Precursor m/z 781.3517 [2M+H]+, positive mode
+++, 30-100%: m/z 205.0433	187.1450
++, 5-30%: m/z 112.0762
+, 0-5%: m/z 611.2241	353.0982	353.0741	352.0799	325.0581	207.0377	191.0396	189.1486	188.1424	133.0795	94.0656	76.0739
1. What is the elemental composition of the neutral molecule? C19H26N4O3S
2. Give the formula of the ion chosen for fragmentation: C38H53N8O6S2+
3. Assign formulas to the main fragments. 205.0433 C10H9N2OS+; 187.1450 C9H19N2O2+; 112.0762 C6H10NO+
4. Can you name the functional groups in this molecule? amide, alcohol, urea, benzene ring, piperidine, thiazole
5. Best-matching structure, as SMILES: CCc1ccc2nc(NC(=O)N3CCC(C(=O)NCCCO)CC3)sc2c1
6. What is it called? N1-(6-ethyl-1,3-benzothiazol-2-yl)-N4-(3-hydroxypropyl)piperidine-1,4-dicarboxamide
7. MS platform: Bruker timsTOF Pro 2
8. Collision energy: 60 eV
9. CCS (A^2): 277.4
